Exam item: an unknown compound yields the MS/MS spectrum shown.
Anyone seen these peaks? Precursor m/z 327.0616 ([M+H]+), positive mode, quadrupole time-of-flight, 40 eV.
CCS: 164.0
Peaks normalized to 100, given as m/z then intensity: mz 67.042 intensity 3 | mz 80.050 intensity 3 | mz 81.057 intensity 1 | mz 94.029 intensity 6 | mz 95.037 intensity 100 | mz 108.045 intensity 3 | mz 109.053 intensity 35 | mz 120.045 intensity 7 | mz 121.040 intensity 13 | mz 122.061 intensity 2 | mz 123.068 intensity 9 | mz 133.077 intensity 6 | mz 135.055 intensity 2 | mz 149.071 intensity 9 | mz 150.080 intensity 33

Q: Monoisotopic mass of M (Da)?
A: 326.0537
Q: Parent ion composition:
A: C14H13F2N2O3S+
Q: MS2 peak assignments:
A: 149.071 C8H9N2O+; 109.053 C6H7NO+; 95.037 C5H5NO+
Q: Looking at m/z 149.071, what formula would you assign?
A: C8H9N2O+
Q: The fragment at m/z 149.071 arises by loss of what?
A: C6H4F2O2S
Q: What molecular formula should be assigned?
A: C14H12F2N2O3S
Q: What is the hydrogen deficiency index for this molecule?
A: 9
Q: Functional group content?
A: aniline nitrogen; sulfonamide; benzene ring; pyridine; aryl fluoride
Q: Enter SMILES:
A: CC1CN(S(=O)(=O)c2ccc(F)cc2F)c2cccnc2O1
Q: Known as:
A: 1-(2,4-difluorobenzenesulfonyl)-3-methyl-1H,2H,3H-pyrido[2,3-b][1,4]oxazine
